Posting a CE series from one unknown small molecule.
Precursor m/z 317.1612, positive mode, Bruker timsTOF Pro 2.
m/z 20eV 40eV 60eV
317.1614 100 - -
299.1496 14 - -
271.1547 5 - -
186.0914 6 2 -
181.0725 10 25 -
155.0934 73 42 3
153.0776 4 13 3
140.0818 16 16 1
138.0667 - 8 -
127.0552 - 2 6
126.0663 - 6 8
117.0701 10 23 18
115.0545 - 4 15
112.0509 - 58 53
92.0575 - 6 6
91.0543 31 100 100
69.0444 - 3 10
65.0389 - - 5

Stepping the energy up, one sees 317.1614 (C16H21N4O3+) lose its lead to 91.0543 (C7H7+).
{"adduct": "[M+H]+", "fragments": "299.1496 C16H19N4O2+, 181.0725 C7H9N4O2+, 155.0934 C6H11N4O+, 153.0776 C6H9N4O+, 140.0818 C6H10N3O+, 117.0701 C9H9+, 115.0545 C9H7+, 112.0509 C4H6N3O+", "formula": "C16H20N4O3", "smiles": "n12c(nn(C)c1=O)CN(C(=O)C(O)CCc1ccccc1)CC2"}
